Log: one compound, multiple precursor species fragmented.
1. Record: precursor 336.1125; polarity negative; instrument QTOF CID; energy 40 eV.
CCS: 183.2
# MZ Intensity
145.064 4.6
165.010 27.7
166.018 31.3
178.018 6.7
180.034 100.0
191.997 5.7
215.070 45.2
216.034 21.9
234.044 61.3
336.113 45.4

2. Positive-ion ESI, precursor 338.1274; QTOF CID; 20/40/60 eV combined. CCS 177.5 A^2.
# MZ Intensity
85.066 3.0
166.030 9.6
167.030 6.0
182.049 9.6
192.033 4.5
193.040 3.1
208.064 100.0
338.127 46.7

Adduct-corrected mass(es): 337.1198 from 336.1125 as [M-H]-, 337.1201 from 338.1274 as [M+H]+.
Question: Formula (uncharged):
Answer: C16H20ClN3O3
Question: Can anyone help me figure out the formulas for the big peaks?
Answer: from the [M-H]- precursor, 234.044 C11H9ClN3O-; 216.034 C11H7ClN3-; 180.034 C8H7ClN3-; 178.018 C8H5ClN3-; 166.018 C7H5ClN3-
Question: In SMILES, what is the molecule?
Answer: C1CCC(COC(C)C(=O)Nc2nc3cc(Cl)ccc3n2C)O1
